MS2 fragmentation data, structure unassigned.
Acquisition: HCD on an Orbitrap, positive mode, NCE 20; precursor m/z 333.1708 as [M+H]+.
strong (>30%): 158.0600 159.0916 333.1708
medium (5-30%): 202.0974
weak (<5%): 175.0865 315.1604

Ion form [M+H]+; neutral M computed as 333.1708 - 1.0073 = 332.1635.
With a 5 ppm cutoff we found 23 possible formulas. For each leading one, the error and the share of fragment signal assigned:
C20H20N4O -0.6 ppm, 100%
C17H21FN4O2 -4.0 ppm, 98%
C8H23F2N8O2P -4.3 ppm, 98%
C9H23ClF2N8O -4.9 ppm, 98%
Parsimony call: C20H20N4O (-0.6 ppm, RDBE 13) beats C17H21FN4O2, which covers the fragments equally but needs more heteroatom kinds.
The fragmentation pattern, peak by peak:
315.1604 C20H19N4+, loss of water (H2O)
202.0974 C11H12N3O+, loss of C9H9N
159.0916 C10H11N2+, loss of C10H10N2O
158.0600 C10H8NO+, loss of C10H13N3
Here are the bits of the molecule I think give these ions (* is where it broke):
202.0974 *C(=O)NCCc1nc2ccccc2n1C
159.0916 *CCc1nc2ccccc2n1C
158.0600 *C(=O)c1cn(C)c2ccccc12
These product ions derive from Cn1cc(C(=O)NCCc2nc3ccccc3n2C)c2ccccc21, molecular formula C20H20N4O.
